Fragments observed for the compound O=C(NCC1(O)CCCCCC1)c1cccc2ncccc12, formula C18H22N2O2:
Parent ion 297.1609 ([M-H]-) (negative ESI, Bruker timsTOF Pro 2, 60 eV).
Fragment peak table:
**major [above 30% of base peak]** 128.0514 [C9H6N-],182.0500
**minor [below 5%]** 167.0585,183.0679
